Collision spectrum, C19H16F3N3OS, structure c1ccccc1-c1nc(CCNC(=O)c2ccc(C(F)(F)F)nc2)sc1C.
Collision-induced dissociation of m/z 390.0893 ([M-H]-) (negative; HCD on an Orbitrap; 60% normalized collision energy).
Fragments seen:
# over 30%
41.9980 [CNO-] 146.0215
# 5 to 30%
68.9952 [CF3-] 76.0186 [C5H2N-] 85.0111 186.0375 [C11H8NS-] 188.0531 [C11H10NS-]
# up to 5%
64.0186 65.0265 81.0215 110.0063 173.0298 [C10H7NS-] 190.0119 243.0891
